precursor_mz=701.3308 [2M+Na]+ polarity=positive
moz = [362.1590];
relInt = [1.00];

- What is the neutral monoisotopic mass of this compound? 339.1695
- Neutral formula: C18H21N5O2
- Unsaturation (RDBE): 11
- Instrument: Bruker timsTOF Pro 2
- Energy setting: stepped 20/40/60 eV
- Collision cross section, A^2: 276.2
